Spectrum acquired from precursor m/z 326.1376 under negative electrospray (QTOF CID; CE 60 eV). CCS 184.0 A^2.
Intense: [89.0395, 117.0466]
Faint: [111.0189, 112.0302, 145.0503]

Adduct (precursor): [M-H]-
Top-ranked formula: C15H17N7O2
2D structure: Cc1noc(C(C)NC(=O)C(C)n2nnc(-c3ccccc3)n2)n1
